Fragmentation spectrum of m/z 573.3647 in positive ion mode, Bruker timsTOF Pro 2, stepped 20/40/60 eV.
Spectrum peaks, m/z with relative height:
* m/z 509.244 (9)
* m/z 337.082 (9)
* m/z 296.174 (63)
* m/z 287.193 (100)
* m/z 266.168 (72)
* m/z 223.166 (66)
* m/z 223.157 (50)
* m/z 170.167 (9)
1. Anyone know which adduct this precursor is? [2M+H]+
2. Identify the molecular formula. C16H22N4O
3. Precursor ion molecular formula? C32H45N8O2+
4. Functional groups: tertiary amine, pyridine, morpholine, pyrazole
5. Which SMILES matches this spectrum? Cc1[nH]nc(C)c1C1COCCN1Cc1cncc(C)c1
